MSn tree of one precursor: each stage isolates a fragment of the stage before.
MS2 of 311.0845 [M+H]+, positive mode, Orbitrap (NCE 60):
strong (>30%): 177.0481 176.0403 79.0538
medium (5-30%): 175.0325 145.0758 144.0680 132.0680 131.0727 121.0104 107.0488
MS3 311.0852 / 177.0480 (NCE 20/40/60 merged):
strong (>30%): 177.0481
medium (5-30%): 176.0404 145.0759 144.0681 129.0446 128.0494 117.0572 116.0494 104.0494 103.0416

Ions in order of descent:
C17H15N2O2S+, minus C8H6O2 gives C9H9N2S+
{"formula": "C17H14N2O2S", "smiles": "Cc1nnc(SC(C(=O)O)c2ccccc2)c2ccccc12"}
